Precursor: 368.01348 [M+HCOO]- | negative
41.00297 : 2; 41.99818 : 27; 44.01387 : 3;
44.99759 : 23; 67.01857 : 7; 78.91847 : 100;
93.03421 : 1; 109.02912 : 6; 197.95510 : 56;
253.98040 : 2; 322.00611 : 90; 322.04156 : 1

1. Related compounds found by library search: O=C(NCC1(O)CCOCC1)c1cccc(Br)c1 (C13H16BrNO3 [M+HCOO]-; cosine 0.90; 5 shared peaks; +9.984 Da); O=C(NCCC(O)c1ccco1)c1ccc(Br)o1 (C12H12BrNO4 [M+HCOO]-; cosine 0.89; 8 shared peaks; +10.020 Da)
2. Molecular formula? C14H14BrNO3
3. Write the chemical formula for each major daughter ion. 197.95510 C7H5BrNO-, 78.91847 Br-, 41.99818 CNO-
4. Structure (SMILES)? O=C(NCCC(O)c1ccoc1)c1cccc(Br)c1
5. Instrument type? Orbitrap ID-X, MSn scans merged into one pseudo-MS2
6. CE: merged NCE 15/20/40/60
